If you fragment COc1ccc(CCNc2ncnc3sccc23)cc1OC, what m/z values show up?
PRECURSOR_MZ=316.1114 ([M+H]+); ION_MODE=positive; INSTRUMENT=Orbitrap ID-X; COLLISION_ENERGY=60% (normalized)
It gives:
150.067 = 1.00 (C9H10O2+)
165.091 = 0.59 (C10H13O2+)
105.070 = 0.38 (C8H9+)
133.065 = 0.24 (C9H9O+)
134.072 = 0.23 (C9H10O+)
135.044 = 0.22 (C8H7O2+)
79.054 = 0.17 (C6H7+)
103.054 = 0.14 (C8H7+)
